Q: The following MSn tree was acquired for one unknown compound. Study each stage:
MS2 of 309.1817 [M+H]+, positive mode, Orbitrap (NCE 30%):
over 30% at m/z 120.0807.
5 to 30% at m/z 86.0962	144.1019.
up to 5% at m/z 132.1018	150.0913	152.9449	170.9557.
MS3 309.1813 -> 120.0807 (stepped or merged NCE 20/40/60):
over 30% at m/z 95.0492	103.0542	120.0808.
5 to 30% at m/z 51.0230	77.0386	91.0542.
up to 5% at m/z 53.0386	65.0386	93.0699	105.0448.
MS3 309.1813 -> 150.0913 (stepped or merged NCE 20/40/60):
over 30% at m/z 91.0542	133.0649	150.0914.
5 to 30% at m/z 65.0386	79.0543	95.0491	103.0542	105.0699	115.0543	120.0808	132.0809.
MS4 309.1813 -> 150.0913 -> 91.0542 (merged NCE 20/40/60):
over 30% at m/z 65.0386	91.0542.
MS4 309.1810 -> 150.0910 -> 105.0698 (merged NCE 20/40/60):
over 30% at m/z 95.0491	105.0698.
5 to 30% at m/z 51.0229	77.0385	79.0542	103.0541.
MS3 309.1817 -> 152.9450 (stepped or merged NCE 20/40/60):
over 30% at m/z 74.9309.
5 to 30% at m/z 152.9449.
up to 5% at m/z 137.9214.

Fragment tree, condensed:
C16H25N2O4+ -(C8H15NO4)-> C8H10N+
C16H25N2O4+ -(C7H13NO3)-> C9H12NO+ -(C2H5NO)-> C7H7+
C16H25N2O4+ -(C7H13NO3)-> C9H12NO+ -(CH3NO)-> C8H9+
1. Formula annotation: C16H24N2O4
2. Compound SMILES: CC(C)CC(NC(=O)C(O)C(N)Cc1ccccc1)C(=O)O
3. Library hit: Bestatin
4. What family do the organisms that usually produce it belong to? Streptomycetaceae
